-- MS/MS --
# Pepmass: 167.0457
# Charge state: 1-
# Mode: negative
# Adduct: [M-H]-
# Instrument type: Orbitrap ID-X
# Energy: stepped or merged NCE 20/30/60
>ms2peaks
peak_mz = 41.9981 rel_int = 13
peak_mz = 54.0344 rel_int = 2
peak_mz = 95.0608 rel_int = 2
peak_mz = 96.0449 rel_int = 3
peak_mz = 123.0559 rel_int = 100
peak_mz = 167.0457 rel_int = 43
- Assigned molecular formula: C7H8N2O3
- Assign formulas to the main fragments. 123.0559 C6H7N2O-, 41.9981 CNO-
- SMILES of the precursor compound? Cc1nc(C(=O)O)c(=O)[nH]c1C
